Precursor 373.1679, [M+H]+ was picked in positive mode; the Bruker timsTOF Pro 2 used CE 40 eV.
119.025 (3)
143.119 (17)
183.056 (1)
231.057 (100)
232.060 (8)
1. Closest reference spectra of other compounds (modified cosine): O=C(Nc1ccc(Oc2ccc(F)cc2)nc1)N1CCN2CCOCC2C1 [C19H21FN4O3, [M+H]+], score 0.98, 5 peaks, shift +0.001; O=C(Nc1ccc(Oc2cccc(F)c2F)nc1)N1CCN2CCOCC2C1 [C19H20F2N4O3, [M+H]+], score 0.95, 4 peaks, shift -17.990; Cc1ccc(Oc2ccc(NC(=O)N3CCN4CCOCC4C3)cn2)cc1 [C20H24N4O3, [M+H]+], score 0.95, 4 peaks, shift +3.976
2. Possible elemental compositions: C12H27ClFN6O2P (+0.2 ppm), C19H21FN4O3 (+2.3 ppm), C13H22FN8O2P (+5.1 ppm); 82 CHNOPSFCl formulas within 10 ppm
3. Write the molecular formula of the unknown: C19H21FN4O3
4. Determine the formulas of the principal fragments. 231.057 C12H8FN2O2+, 143.119 C7H15N2O+
5. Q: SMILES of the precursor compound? O=C(Nc1ccc(Oc2cccc(F)c2)nc1)N1CCN2CCOCC2C1
